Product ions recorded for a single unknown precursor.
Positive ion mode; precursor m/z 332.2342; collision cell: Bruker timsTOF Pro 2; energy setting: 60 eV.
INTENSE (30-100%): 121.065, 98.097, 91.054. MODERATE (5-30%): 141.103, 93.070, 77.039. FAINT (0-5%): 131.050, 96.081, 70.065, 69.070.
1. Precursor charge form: [M+H]+
2. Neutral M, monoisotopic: 331.2260
3. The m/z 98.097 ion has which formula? C6H12N+
4. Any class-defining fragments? 77.039 = phenyl
5. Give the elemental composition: C19H29N3O2
6. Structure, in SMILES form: COc1ccccc1C1(CNC(=O)NCC2CCNCC2)CCC1
